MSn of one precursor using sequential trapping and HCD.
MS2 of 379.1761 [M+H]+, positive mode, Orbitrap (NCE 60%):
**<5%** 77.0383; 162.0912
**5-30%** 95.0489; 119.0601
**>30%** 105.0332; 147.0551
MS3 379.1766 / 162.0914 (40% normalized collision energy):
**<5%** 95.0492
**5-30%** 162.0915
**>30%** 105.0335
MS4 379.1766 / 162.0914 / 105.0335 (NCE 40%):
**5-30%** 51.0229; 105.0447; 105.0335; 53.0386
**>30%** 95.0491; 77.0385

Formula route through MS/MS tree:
C21H23N4O3+, minus C11H11N3O2 gives C10H12NO+, minus C3H7N gives C7H5O+
{"formula": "C21H22N4O3", "smiles": "O=C(Cn1c(=O)[nH]c2ccccc21)N1CCCN(C(=O)c2ccccc2)CC1"}
